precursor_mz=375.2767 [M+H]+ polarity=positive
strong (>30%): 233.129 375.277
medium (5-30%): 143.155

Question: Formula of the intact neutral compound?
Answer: C21H34N4O2
Question: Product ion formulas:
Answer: 233.129 C13H17N2O2+; 143.155 C8H19N2+
Question: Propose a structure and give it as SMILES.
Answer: COc1ccccc1N1CCC(CNC(=O)N(C)CC2CCCN(C)C2)C1
Question: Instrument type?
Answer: Bruker timsTOF Pro 2
Question: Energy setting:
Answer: 20 eV
Question: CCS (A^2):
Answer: 191.9
